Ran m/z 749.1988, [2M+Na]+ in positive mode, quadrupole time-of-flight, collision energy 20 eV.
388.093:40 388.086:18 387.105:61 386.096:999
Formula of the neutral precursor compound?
C14H19F2N3O4S
